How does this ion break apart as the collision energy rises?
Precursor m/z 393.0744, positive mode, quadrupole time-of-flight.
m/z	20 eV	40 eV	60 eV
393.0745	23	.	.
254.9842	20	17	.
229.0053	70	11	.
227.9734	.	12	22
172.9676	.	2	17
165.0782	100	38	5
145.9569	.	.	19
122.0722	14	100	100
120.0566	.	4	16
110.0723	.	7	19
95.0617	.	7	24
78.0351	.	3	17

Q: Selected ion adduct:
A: [M+H]+
Q: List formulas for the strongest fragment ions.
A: 254.9842 C9H5Cl2N4O+; 229.0053 C8H7Cl2N4+; 145.9569 C5H2Cl2N+; 110.0723 C5H8N3+; 95.0617 C5H7N2+; 78.0351 C5H4N+
Q: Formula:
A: C15H14Cl2N8O
Q: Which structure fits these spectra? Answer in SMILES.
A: O=C(Nc1cnn(-c2ncc(Cl)cc2Cl)c1)N1CCC(c2nnc[nH]2)C1
